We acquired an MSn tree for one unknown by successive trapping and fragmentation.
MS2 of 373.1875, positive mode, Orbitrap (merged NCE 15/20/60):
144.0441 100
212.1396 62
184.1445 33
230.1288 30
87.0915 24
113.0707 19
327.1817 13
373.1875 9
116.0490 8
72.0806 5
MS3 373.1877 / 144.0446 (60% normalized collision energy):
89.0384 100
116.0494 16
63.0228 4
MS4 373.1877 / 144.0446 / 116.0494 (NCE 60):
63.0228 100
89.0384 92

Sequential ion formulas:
C19H25N4O4+, minus C10H19N3O3 gives C9H6NO+, minus CO gives C8H6N+
{"adduct": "[M+H]+", "formula": "C19H24N4O4", "smiles": "CC(C)C(NC(=O)N1CCN(C(=O)c2cc3ccccc3[nH]2)CC1)C(=O)O"}
